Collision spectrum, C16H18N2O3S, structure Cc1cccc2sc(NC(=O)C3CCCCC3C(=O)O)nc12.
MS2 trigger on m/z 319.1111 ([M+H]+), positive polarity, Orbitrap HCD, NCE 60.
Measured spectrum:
**ABUNDANT [> 30 %]** 81.070, 165.048
**LESS ABUNDANT [5–30 %]** 109.064, 180.984, 191.027
